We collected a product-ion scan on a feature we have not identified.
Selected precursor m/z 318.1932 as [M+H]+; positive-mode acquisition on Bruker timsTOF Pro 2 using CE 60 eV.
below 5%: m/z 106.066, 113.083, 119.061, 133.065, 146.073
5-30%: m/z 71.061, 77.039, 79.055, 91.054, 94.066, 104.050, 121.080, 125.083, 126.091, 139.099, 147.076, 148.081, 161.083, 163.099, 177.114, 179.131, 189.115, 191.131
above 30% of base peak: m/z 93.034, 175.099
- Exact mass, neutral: 317.1852
- Which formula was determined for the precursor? C16H24N5O2+
- Identify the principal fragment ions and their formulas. 191.131 C10H15N4+, 177.114 C9H13N4+, 175.099 C9H11N4+, 163.099 C8H11N4+, 161.083 C8H9N4+, 94.066 C6H8N+, 93.034 C6H5O+, 77.039 C6H5+
- Propose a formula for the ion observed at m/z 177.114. C9H13N4+
- From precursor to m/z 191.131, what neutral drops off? C6H9NO2
- What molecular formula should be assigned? C16H23N5O2
- rdbe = 8
- Groups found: amide; alcohol; aniline nitrogen; alkyne
- Predicted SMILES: C(=O)(C#CC1CC1)NCC1CC(c2nnc(N(C)C)[nH]2)CC1O
